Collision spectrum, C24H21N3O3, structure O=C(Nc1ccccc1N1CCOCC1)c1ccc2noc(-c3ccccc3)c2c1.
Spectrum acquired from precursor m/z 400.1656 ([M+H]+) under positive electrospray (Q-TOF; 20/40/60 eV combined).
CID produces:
105.034	2	C7H5O+
129.034	2	C9H5O+
139.055	29
166.066	57	C12H8N+
194.061	15	C13H8NO+
221.048	5	C14H7NO2+
222.056	100	C14H8NO2+
400.166	48	C24H22N3O3+
